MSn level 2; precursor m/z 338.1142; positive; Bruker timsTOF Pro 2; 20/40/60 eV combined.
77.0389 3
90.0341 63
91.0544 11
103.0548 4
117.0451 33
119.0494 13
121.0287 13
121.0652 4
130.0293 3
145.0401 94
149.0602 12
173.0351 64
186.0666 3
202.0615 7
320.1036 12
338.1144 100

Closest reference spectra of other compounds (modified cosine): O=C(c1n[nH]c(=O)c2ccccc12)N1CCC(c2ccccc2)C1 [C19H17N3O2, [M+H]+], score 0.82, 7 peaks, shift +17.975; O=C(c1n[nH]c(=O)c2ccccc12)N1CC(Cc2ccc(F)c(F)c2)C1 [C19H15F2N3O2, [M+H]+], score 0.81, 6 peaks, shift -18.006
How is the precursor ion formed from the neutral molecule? [M+H]+
Proposed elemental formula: C18H15N3O4
What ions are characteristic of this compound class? 77.0389 = phenyl
Which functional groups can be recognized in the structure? amide; benzene ring
Q: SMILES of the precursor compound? N(CC1COc2ccccc2O1)C(=O)c1n[nH]c(=O)c2ccccc12
Give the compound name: N-[(2,3-dihydro-1,4-benzodioxin-2-yl)methyl]-4-oxo-3,4-dihydrophthalazine-1-carboxamide
